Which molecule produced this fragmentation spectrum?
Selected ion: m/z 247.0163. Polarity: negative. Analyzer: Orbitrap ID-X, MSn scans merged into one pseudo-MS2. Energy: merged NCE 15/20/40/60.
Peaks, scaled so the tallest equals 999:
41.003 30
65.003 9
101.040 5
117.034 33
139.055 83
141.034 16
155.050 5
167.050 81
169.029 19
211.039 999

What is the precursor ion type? [M+Cl]-. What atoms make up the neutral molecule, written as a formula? C13H8O3. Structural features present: phenol; benzene ring. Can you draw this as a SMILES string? O=c1oc2cc(O)ccc2c2ccccc12. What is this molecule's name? urolithin B. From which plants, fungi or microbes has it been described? Punica granatum.
